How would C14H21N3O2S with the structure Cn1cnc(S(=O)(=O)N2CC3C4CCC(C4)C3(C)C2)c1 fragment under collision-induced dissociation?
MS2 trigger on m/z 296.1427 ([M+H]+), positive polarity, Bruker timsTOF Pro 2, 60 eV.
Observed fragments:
82.055 100
81.046 97 C4H5N2+
83.062 74 C4H7N2+
162.034 20
150.129 16 C10H16N+
91.056 15 C7H7+
77.040 10 C6H5+
147.023 9
79.056 9 C6H7+
296.144 7 C14H22N3O2S+
93.071 7 C7H9+
174.034 6
84.082 6 C5H10N+
105.071 4 C8H9+
107.087 4 C8H11+
108.082 3
130.020 3
Ion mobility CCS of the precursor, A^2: 169.3
